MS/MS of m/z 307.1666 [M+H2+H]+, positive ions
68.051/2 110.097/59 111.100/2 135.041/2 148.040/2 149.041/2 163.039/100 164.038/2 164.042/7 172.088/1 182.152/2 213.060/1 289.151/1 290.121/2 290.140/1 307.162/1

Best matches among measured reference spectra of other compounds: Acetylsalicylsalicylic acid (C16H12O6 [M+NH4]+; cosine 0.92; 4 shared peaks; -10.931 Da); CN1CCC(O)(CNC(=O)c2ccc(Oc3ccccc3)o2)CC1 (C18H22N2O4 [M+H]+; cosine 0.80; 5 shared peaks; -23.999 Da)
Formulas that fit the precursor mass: C14H25O5P (-0.9 ppm), C16H20N2O4 (+4.5 ppm), C12H24F3O3P (+7.1 ppm), C11H18F2N6O2 (-7.4 ppm), C12H22FN4O2P (-9.1 ppm); 30 CHNOPSFCl formulas within 10 ppm
Neutral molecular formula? C16H20N2O4
Peak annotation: 163.039 C9H7O3+, 110.097 C7H12N+
Connectivity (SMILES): COC(=O)c1cccc(C(=O)N2CCCCC2CC(N)=O)c1
Instrument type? Bruker timsTOF Pro 2
CE: 20 eV
CCS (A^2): 175.3
